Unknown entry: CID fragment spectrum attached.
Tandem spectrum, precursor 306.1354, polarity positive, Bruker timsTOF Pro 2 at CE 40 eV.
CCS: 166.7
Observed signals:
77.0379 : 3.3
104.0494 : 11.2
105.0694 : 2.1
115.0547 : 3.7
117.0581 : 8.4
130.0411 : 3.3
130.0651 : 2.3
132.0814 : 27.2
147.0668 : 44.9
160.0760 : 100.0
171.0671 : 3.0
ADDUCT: [M+H]+
FORMULA: C17H15N5O
SMILES: O=C1CC(Nc2ccc3nccnc3n2)CN1c1ccccc1
